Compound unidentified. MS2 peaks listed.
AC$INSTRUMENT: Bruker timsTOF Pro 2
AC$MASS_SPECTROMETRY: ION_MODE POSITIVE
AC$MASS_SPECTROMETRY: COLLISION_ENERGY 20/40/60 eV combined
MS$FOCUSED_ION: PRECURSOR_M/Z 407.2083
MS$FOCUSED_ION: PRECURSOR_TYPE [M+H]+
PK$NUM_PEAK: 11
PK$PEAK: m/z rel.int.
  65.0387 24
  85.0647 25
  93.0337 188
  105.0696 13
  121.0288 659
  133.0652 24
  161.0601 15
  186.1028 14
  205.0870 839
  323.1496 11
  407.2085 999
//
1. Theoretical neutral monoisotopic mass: 406.2005
2. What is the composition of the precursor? C23H27N4O3+
3. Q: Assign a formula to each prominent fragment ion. 205.0870 C12H13O3+; 121.0288 C7H5O2+; 93.0337 C6H5O+
4. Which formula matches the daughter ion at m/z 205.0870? C12H13O3+
5. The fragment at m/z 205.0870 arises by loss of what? C11H14N4
6. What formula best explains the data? C23H26N4O3
7. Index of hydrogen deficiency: 13
8. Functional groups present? amide, benzene ring, pyridine, piperidine
9. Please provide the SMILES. O=C(c1cccc(OCC2CCCO2)c1)N1CCCC(c2nnc3ccccn23)C1
